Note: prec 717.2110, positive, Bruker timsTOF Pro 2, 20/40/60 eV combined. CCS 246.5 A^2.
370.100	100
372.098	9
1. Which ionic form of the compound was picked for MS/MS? [2M+Na]+
2. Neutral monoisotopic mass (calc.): 347.1104
3. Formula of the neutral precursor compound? C17H18FN3O2S
